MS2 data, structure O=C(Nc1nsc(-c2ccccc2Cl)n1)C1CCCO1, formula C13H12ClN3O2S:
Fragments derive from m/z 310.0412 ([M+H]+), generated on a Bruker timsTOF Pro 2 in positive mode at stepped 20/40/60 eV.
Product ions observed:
over 30% at m/z 71.049	212.005	310.042.
5 to 30% at m/z 75.001	138.011	142.972	169.984	292.030.
up to 5% at m/z 102.035	136.022	154.973.
